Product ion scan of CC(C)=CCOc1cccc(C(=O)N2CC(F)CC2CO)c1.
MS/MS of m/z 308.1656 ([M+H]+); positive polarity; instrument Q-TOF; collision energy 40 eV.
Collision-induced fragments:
    (121.0285,999) (C7H5O2+)
    (93.0337,329) (C6H5O+)
    (102.0717,68) (C5H9FN+)
    (65.0387,26) (C5H5+)
Collision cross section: 178.1
